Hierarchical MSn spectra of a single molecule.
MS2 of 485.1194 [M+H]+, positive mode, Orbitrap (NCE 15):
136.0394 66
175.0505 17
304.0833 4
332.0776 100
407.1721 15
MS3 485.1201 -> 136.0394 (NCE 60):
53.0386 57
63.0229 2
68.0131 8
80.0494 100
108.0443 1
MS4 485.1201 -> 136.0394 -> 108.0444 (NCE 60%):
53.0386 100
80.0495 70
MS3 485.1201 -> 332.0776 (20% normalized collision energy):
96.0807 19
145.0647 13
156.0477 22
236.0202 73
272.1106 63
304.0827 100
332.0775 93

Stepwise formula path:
C24H25N2O5S2+ -(C17H19NO3S2)-> C7H6NO2+ -(CO)-> C6H6NO+
C24H25N2O5S2+ -(C7H7NO3)-> C17H18NO2S2+
Formula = C24H24N2O5S2
Smiles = Cc1ccc(C=C2SC(=S)N(CCCCCC(=O)Nc3ccc(C(=O)O)c(O)c3)C2=O)cc1
